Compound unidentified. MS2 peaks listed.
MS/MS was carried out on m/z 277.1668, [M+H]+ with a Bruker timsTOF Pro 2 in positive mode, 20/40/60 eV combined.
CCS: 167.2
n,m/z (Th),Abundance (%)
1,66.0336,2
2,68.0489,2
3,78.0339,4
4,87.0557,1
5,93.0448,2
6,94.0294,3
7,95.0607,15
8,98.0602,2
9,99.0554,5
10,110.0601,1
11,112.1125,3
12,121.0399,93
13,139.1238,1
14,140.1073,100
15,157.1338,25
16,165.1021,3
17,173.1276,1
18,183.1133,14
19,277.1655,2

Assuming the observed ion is [M+H]+, M is 277.1668 - 1.0073 = 276.1595 Da.
My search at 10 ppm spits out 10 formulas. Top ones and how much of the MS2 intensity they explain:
C11H21FN4O3 -0.9 ppm, 62%
C12H25N2O3P -2.7 ppm, 62%
C14H20N4O2 +3.3 ppm, 100%
C9H21ClN8 +6.3 ppm, 58%
C11H24N4O2S -9.0 ppm, 62%
The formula C14H20N4O2 best accounts for the observed fragments, at +3.3 ppm and RDBE 7.
Reading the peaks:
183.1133 C9H15N2O2+, loss of C5H6N2
157.1338 C8H17N2O+, loss of C6H4N2O
140.1073 C8H14NO+, loss of C6H7N3O
121.0399 C6H5N2O+, loss of C8H16N2O
99.0554 C4H7N2O+, loss of C10H14N2O
95.0607 C5H7N2+, loss of C9H14N2O2
78.0339 C5H4N+, loss of C9H17N3O2
With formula C14H20N4O2, the structure that explains the spectrum is O=C(NCCN1CCCCCC1=O)Nc1cccnc1.
